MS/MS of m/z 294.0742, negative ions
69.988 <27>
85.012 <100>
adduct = [M-H]-
formula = C13H17N3OS2
fragments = 85.012 C4H5S-
groups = amide; thiophene
smiles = CCc1nnsc1C(=O)NC(c1cccs1)C(C)C
instrument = Bruker timsTOF Pro 2
collision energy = 40 eV
ccs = 166.7
